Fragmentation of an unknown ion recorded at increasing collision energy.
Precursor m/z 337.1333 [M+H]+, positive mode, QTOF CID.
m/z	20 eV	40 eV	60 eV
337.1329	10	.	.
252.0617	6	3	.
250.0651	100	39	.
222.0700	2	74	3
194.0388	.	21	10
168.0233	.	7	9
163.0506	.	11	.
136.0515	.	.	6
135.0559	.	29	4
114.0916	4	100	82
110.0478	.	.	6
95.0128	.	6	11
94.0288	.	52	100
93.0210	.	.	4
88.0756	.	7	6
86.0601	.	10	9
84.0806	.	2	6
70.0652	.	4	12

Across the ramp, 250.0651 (C11H12N3O2S+) is the base peak at the low end and 94.0288 (C5H4NO+) at the high end.
Note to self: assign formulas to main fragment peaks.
250.0651 C11H12N3O2S+, 222.0700 C10H12N3OS+, 194.0388 C8H8N3OS+, 114.0916 C6H12NO+, 95.0128 C5H3O2+, 94.0288 C5H4NO+, 70.0652 C4H8N+
Candidate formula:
C15H20N4O3S
Which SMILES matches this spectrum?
CCn1c(SC(C)C(=O)N2CCOCC2)nnc1-c1ccco1
Common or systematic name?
2-{[4-ethyl-5-(furan-2-yl)-4H-1,2,4-triazol-3-yl]sulfanyl}-1-(morpholin-4-yl)propan-1-one
